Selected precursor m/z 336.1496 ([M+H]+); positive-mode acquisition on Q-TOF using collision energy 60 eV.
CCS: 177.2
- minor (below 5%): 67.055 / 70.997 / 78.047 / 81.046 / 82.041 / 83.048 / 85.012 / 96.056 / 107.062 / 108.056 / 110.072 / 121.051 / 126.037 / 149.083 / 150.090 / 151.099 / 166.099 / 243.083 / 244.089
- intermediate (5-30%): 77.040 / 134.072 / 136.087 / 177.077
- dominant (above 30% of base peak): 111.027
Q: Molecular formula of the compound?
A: C15H21N5O2S
Q: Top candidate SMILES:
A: COCc1nc2n(n1)CCCC2NC(=O)NCc1sccc1C
